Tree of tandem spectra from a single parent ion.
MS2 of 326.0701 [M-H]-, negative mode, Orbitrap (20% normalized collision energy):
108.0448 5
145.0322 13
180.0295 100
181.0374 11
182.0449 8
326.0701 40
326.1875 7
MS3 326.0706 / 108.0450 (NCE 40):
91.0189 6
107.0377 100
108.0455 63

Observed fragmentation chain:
C14H16NO6S-, minus C8H10O5S gives C6H6NO-
formula	C14H17NO6S
smiles	COc1cc(C(=O)O)cc(NS(=O)(=O)C2=CCCCC2)c1O
